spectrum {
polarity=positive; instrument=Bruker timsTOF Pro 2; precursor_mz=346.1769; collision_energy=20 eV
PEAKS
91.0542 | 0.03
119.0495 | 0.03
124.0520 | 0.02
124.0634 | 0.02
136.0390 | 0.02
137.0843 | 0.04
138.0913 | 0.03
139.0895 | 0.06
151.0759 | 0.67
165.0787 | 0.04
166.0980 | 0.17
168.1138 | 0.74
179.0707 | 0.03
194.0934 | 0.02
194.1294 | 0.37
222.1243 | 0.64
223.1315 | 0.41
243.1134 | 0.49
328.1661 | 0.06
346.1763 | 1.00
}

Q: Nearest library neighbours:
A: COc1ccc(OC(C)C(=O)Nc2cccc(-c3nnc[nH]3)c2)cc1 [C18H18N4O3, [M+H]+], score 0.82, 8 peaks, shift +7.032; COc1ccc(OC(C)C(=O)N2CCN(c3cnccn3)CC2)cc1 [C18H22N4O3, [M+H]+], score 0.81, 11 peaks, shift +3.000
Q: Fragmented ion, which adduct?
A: [M+H]+
Q: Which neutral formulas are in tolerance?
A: C18H23N3O4 (+2.2 ppm), C13H29FNO6P (-5.9 ppm), C9H22F3N9S (+7.3 ppm); 47 CHNOPSFCl formulas within 10 ppm
Q: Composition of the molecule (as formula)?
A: C18H23N3O4
Q: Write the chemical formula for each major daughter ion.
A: 328.1661 C18H22N3O3+; 222.1243 C11H16N3O2+; 194.1294 C10H16N3O+; 168.1138 C8H14N3O+; 166.0980 C8H12N3O+; 165.0787 C9H11NO2+; 151.0759 C9H11O2+; 137.0843 C8H11NO+
Q: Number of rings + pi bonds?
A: 9
Q: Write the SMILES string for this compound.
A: COc1ccc(OC(C)C(=O)N2CCCC(c3nc(C)no3)C2)cc1
